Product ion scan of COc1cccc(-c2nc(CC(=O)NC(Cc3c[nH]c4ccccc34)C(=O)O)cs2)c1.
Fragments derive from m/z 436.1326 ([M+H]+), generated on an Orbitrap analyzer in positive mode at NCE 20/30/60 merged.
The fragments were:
strong (>30%): 204.047 [C11H10NOS+] 70.995 159.091 [C10H11N2+] 232.043 [C12H10NO2S+] 436.133 [C23H22N3O4S+]
medium (5-30%): 250.053 372.116 [C22H18N3OS+] 188.071 [C11H10NO2+] 146.060 390.127 [C22H20N3O2S+] 134.060 132.080 [C9H10N+] 170.060 130.065 [C9H8N+] 118.065 [C8H8N+] 249.069 [C12H13N2O2S+]
